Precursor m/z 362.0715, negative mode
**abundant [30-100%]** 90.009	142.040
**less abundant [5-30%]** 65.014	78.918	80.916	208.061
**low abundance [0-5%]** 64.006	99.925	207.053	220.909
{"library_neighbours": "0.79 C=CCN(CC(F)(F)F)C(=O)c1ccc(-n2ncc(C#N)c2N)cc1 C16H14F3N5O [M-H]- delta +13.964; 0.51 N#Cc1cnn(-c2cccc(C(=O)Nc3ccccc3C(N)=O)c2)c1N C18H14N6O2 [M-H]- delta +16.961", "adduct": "[M-H]-", "candidate_formulas": "C17H15ClFN3O3 (+0.5 ppm), C18H13N5O2S (-0.6 ppm), C13H14ClN9S (+1.8 ppm), C12H16Cl2FN7O (+2.8 ppm); 52 CHNOPSFCl formulas within 5 ppm", "formula": "C18H13N5O2S", "smiles": "N(c1nc2nc3ccccc3n2cc1C#N)S(=O)(=O)c1ccccc1C", "instrument": "Orbitrap ID-X", "collision_energy": "NCE 60"}
